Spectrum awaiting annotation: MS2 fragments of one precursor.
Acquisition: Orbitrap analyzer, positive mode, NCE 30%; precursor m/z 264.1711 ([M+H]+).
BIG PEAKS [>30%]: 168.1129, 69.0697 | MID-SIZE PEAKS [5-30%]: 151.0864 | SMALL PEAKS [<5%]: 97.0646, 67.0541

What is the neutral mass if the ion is [M+H]+? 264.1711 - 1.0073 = 263.1638 Da.
A 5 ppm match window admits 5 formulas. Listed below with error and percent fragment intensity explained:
C7H21N9S -0.9 ppm, 26%
C14H21N3O2 +1.7 ppm, 100%
C11H22FN3O3 -2.6 ppm, 29%
C12H26NO3P -4.6 ppm, 29%
C9H22ClN7 +4.9 ppm, 30%
The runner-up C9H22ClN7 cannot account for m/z 168.1129, which C14H21N3O2 explains as C8H14N3O+.
Highest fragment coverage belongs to C14H21N3O2, which deviates by +1.7 ppm and has RDBE 6.
With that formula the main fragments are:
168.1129 C8H14N3O+, loss of C6H8O
151.0864 C8H11N2O+, loss of C6H11NO
97.0646 C6H9O+, loss of C8H13N3O
69.0697 C5H9+, loss of C9H13N3O2
Proposed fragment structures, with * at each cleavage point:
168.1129 *Nc1nnc(CC2CCCC2)o1
151.0864 *c1nnc(CC2CCCC2)o1
97.0646 *C(=O)C1CCCC1
Record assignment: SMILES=O=C(Nc1nnc(CC2CCCC2)o1)C1CCCC1; formula=C14H21N3O2
